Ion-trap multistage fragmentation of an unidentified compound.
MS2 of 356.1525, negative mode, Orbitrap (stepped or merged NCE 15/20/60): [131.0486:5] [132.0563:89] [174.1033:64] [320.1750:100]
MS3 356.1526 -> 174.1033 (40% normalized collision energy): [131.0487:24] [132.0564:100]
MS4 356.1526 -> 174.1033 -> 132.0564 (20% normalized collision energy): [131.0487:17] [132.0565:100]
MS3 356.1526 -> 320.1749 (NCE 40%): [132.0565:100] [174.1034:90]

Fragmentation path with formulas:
C20H23ClN3O- -(C10H11ClO)-> C10H12N3- -(C3H6)-> C7H6N3-
C20H23ClN3O- -(ClH)-> C20H22N3O-
adduct: [M+Cl]-
formula: C20H23N3O
smiles: C=CCc1cccc(CNc2nc3ccccc3n2CCC)c1O
